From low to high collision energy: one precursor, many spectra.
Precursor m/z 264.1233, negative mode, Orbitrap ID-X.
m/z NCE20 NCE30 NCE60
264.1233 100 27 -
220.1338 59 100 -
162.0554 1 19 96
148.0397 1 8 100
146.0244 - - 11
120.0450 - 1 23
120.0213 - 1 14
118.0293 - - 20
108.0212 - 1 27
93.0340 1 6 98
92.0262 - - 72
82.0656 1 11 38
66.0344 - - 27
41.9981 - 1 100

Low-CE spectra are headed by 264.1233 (C14H18NO4-); high-CE spectra are headed by 148.0397 (C8H6NO2-).
Which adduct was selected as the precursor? [M-H]-
Which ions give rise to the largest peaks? 220.1338 C13H18NO2-, 162.0554 C9H8NO2-, 148.0397 C8H6NO2-, 146.0244 C8H4NO2-, 120.0450 C7H6NO-, 120.0213 C7H4O2-, 118.0293 C7H4NO-, 93.0340 C6H5O-
Formula: C14H19NO4
Give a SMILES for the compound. COc1ccc(C(=O)NC(CC(C)C)C(=O)O)cc1
